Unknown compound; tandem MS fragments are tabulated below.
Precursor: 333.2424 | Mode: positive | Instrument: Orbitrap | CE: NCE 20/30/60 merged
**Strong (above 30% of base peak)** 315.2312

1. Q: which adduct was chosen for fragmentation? [M+H-2H2O]+
2. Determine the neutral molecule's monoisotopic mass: 368.2563
3. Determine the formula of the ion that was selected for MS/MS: C21H33O3+
4. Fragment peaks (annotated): 315.2312 C21H31O2+
5. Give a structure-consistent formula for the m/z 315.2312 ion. C21H31O2+
6. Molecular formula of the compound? C21H36O5
7. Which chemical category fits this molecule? Lipids and lipid-like molecules > Fatty Acyls > Eicosanoids
8. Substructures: carboxylic acid, alcohol
9. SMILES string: C(CCC=CCC1C(O)CC(O)C1C=CC(C)(O)CCCCC)C(=O)O
10. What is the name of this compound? Carboprost
